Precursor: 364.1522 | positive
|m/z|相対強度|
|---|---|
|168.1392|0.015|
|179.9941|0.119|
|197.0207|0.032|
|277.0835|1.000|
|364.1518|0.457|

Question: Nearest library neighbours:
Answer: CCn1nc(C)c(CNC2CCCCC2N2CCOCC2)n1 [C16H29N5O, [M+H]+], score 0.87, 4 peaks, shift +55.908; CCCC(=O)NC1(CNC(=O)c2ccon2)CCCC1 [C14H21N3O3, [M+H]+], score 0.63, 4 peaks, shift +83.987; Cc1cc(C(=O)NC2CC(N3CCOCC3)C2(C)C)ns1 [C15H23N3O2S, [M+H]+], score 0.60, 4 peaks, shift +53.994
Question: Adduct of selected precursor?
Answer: [M+H]+
Question: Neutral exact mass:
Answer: 363.1439
Question: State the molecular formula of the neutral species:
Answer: C18H25N3OS2
Question: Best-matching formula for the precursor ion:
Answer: C18H26N3OS2+
Question: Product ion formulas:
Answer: 277.0835 C14H17N2S2+, 197.0207 C8H9N2S2+, 179.9941 C8H6NS2+
Question: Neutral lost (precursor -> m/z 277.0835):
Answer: C4H9NO
Question: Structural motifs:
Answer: amide, secondary amine, thiophene, thiazole
Question: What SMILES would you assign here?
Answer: CCCNC(=O)C1(NCc2csc(-c3ccsc3)n2)CCCCC1
Question: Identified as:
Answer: N-propyl-1-({[2-(thiophen-3-yl)-1,3-thiazol-4-yl]methyl}amino)cyclohexane-1-carboxamide
Question: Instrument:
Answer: Bruker timsTOF Pro 2
Question: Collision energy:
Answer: 20 eV
Question: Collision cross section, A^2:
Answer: 188.1
